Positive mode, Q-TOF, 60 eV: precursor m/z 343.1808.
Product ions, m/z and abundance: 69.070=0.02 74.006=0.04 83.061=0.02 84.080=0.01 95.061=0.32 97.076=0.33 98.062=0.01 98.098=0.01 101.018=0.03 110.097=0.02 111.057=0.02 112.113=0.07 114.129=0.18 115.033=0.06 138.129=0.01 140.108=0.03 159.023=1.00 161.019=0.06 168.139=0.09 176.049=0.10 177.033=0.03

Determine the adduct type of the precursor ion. [M+H]+. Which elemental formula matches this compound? C15H26N4O3S. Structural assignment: Cc1nc(S(=O)(=O)NCCC(=O)N2CCCCCCC2)cn1C.
